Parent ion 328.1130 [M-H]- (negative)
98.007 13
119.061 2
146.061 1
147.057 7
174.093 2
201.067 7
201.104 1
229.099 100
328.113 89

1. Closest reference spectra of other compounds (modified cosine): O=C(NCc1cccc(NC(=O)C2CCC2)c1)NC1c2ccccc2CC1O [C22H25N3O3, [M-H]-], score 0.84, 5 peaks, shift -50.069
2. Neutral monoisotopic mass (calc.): 329.1198
3. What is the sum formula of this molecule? C17H19N3O2S
4. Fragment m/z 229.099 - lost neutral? C4H5NS
5. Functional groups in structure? amide; benzene ring; thiazole
6. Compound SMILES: Cc1ncc(C(=O)NCc2cccc(NC(=O)C3CCC3)c2)s1
7. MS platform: Bruker timsTOF Pro 2
8. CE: stepped 20/40/60 eV
9. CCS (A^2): 188.3
